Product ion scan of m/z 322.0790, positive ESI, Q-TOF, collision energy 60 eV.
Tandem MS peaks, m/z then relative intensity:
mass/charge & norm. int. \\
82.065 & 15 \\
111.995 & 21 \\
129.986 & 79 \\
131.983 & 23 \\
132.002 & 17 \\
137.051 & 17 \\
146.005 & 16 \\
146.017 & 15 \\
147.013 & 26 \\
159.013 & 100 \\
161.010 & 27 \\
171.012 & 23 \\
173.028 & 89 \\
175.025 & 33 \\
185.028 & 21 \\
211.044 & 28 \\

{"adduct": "[M+H]+", "fragments": "211.044 C10H9ClFN2+; 173.028 C7H7ClFN2+; 171.012 C7H5ClFN2+; 159.013 C6H5ClFN2+; 147.013 C5H5ClFN2+", "formula": "C12H17ClFN3O2S", "rdbe": "5", "groups": "sulfonamide, pyridine, piperidine, aryl fluoride, aryl chloride", "smiles": "CS(=O)(=O)NCC1CCCN(c2ncc(Cl)cc2F)C1"}
